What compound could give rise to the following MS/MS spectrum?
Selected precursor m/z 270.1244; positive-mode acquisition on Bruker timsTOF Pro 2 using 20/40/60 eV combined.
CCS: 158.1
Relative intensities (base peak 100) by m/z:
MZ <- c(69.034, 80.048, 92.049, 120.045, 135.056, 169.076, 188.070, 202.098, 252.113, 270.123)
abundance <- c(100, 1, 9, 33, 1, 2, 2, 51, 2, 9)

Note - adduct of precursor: [M+H]+. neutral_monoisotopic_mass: 269.1164. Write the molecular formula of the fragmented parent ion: C15H16N3O2+. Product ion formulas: 202.098 C11H12N3O+, 120.045 C7H6NO+, 92.049 C6H6N+, 69.034 C4H5O+. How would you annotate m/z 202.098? C11H12N3O+. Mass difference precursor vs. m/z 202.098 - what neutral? C4H4O. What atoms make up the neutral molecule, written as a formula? C15H15N3O2. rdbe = 10. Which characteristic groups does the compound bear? amide, benzene ring. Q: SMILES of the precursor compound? C1CC1C(=O)Nc1ccccc1-c1nc(C2CC2)no1.
